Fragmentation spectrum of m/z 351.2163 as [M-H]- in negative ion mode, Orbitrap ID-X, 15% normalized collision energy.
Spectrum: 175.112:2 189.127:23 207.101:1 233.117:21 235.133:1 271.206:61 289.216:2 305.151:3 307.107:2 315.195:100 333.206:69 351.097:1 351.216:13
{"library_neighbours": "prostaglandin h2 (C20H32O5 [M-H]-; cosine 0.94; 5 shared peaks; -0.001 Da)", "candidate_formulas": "C13H29FN6O4 (+0.4 ppm), C14H33N4O4P (-1.0 ppm), C15H33ClN4O3 (-1.5 ppm), C20H32O5 (-4.0 ppm), C16H36N2O2S2 (+5.0 ppm); 13 CHNOPSFCl formulas within 5 ppm", "formula": "C20H32O5", "neutral_losses": "H2O (water) to 333.206, H4O2 (two waters) to 315.195", "groups": "carboxylic acid, ketone, alcohol", "name": "Prostaglandin E2", "smiles": "C1(CC=CCCCC(=O)O)C(=O)CC(O)C1C=CC(O)CCCCC", "reported_from": "Larix sibirica, Populus candicans, Populus balsamifera, Populus alba, among others"}
